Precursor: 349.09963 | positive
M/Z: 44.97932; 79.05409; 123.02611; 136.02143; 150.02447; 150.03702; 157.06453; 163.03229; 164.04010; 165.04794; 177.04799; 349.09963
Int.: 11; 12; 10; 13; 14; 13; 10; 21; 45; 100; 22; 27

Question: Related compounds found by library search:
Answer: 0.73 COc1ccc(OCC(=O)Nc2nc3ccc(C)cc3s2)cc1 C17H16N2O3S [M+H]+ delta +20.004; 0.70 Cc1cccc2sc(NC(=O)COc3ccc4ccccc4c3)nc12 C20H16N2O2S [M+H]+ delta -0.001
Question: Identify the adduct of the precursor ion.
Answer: [M+H]+
Question: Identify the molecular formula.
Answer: C20H16N2O2S
Question: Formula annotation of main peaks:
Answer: 177.04799 C9H9N2S+; 165.04794 C8H9N2S+; 164.04010 C8H8N2S+
Question: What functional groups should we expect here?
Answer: amide; benzene ring; thiazole
Question: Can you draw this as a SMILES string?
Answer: Cc1ccc2nc(NC(=O)COc3cccc4ccccc34)sc2c1
Question: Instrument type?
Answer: Orbitrap ID-X, MSn scans merged into one pseudo-MS2
Question: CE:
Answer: merged NCE 20/30/40/60
